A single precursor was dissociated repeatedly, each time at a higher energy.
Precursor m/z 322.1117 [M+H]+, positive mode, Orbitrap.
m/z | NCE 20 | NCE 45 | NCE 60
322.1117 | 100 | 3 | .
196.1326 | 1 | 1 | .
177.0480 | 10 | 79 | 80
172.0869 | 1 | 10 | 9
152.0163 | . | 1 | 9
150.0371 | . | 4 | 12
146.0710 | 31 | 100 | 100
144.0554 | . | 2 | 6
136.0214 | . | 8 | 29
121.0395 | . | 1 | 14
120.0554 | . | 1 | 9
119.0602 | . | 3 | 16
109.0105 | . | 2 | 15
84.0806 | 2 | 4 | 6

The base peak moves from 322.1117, C17H16N5S+, at the lowest energy to 146.0710, C8H8N3+, at the highest.
FORMULA: C17H15N5S
SMILES: N#Cc1cccc(N2CCN(c3nsc4ccccc34)CC2)n1
